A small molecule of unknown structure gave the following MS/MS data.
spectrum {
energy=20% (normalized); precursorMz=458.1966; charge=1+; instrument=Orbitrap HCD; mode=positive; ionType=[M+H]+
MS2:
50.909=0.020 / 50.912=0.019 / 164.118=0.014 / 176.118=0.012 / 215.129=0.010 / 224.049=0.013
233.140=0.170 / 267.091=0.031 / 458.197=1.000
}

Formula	C21H27N7O3S
Smiles	CC(C)n1nnc2cc(S(=O)(=O)N(C)CC(=O)N3CCN(c4ccccn4)CC3)ccc21
